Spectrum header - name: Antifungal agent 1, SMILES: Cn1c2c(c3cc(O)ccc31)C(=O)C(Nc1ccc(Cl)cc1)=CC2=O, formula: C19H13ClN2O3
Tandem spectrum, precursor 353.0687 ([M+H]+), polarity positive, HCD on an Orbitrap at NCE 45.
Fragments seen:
mz,norm. int.,assignment
353.070,22,C19H14ClN2O3+
325.074,19,C18H14ClN2O2+
318.101,28,C19H14N2O3+
303.077,12,C18H11N2O3+
196.016,12,
178.005,18,C9H5ClNO+
174.055,100,C10H8NO2+
